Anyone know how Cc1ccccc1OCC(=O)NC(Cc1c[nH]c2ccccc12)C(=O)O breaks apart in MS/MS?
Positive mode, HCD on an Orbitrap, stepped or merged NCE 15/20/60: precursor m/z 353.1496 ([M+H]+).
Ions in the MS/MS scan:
+++ (>30%): 130.0648 [C9H8N+] 307.1439 [C19H19N2O2+] | ++ (5-30%): 91.0538 [C7H7+] 144.0804 [C10H10N+] 158.0834 [C10H10N2+] 170.0597 [C11H8NO+] 188.0704 [C11H10NO2+] 353.1494 [C20H21N2O4+]
